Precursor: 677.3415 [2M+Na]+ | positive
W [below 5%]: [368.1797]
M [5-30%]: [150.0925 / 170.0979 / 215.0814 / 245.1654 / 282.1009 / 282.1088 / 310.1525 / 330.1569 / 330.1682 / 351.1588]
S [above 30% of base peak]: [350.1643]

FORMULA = C16H23F2N3O2
FRAGMENTS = 215.0814 C12H11N2O2+, 170.0979 C9H13FNO+
SMILES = C1CCCN(C(=O)CCc2nc(C3CCCC3)no2)C1C(F)F
INSTRUMENT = Bruker timsTOF Pro 2
COLLISION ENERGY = 60 eV
CCS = 247.2
